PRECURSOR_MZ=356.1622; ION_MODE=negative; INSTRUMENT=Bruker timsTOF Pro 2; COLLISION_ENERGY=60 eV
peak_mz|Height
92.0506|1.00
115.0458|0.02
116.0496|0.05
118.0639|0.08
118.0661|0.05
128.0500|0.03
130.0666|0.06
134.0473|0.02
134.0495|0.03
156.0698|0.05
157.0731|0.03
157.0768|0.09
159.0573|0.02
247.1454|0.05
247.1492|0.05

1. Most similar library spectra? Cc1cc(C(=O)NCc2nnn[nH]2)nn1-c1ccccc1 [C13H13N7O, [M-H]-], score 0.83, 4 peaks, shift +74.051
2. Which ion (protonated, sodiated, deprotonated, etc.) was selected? [M-H]-
3. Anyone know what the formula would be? C19H23N3O4
4. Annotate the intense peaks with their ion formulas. 157.0768 C10H9N2-, 156.0698 C10H8N2-, 130.0666 C9H8N-, 118.0661 C8H8N-, 116.0496 C8H6N-, 92.0506 C6H6N-
5. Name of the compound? 5-methyl-1-(4-{[1-(oxan-4-yl)ethyl]carbamoyl}phenyl)-1H-pyrazole-4-carboxylic acid
6. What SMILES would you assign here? Cc1c(C(=O)O)cnn1-c1ccc(C(=O)NC(C)C2CCOCC2)cc1
